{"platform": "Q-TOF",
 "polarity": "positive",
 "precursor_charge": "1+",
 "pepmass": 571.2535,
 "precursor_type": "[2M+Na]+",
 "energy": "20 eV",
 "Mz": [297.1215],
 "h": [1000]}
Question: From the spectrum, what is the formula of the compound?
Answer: C15H18N2O3
